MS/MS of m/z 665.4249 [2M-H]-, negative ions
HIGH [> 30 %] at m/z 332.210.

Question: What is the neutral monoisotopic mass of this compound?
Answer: 333.2165
Question: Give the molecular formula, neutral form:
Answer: C17H27N5O2
Question: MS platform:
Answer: Bruker timsTOF Pro 2
Question: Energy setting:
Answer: 20 eV
Question: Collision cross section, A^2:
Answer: 274.1
